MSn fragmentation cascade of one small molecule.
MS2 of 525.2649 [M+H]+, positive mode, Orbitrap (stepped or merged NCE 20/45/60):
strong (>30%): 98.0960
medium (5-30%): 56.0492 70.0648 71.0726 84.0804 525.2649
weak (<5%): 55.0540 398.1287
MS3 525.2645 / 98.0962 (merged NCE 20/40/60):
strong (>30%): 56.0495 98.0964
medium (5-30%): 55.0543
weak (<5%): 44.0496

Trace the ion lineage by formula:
C27H37N6O3S+, minus C21H25N5O3S gives C6H12N+
formula: C27H36N6O3S
class: Benzenesulfonamides
name: Fedratinib
smiles: Cc1cnc(Nc2ccc(OCCN3CCCC3)cc2)nc1Nc1cccc(S(=O)(=O)NC(C)(C)C)c1
